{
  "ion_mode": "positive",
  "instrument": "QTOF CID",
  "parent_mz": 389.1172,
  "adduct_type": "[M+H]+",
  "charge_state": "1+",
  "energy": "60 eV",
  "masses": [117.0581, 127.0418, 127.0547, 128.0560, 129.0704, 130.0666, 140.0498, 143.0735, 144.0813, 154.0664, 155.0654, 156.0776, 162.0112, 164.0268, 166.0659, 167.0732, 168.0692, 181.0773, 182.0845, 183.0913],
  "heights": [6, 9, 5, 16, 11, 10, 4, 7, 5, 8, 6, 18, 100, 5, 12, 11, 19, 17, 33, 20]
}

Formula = C22H17ClN4O
Smiles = n1c(C(=O)N2CCc3c(cnn3-c3ccccc3)C2)ccc2ccc(Cl)cc12
